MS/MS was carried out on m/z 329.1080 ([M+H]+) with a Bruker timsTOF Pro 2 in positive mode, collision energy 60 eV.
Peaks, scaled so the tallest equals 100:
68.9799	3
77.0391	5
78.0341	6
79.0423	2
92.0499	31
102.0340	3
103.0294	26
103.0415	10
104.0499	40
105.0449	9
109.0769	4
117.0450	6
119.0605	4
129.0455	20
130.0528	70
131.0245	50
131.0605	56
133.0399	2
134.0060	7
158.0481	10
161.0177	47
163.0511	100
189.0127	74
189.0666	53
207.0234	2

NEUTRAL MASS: 328.0994
PRECURSOR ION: C16H17N4O2S+
FRAGMENTS: 189.0127 C9H5N2OS+, 163.0511 C8H7N2O2+, 130.0528 C8H6N2+
FORMULA: C16H16N4O2S
RDBE: 11
GROUPS: ester; methoxy; thioether; pyridine; imidazole
SMILES: COC(=O)c1cccn2cc(CSc3nccn3C3CC3)nc12
NAME: methyl 2-{[(1-cyclopropyl-1H-imidazol-2-yl)sulfanyl]methyl}imidazo[1,2-a]pyridine-8-carboxylate
